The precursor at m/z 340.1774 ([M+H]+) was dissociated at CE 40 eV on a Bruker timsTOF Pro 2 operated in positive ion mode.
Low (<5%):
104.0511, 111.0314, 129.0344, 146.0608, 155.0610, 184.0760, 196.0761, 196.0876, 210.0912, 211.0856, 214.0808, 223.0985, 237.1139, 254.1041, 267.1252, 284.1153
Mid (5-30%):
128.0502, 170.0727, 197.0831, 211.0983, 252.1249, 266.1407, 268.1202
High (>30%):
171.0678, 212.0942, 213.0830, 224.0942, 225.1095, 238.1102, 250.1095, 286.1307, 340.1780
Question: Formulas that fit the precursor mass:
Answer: C12H27Cl2N7 (-1.1 ppm), C18H21N5O2 (+1.8 ppm), C10H25N7O4S (+3.7 ppm), C15H27F2NO3S (+6.3 ppm), C18H26FNO2S (+9.7 ppm); 33 CHNOPSFCl formulas within 10 ppm
Question: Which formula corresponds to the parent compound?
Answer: C18H21N5O2
Question: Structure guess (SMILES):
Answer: c1(-c2cc(NCC(O)COCC3CC3)n3ncnc3n2)ccccc1
